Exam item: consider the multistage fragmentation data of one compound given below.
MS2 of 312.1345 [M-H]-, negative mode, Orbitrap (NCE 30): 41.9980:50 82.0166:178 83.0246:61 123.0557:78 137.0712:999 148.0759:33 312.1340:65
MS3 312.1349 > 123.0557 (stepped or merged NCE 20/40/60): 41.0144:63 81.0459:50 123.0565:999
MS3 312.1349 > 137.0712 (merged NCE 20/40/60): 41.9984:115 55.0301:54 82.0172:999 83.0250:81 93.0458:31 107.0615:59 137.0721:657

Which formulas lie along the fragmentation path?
C17H18N3O3- -(C11H11NO2)-> C6H7N2O-
C17H18N3O3- -(C10H9NO2)-> C7H9N2O-
What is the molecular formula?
C17H19N3O3
Proposed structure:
Cc1ncn(CC(=O)NCC2COc3ccccc32)c(=O)c1C
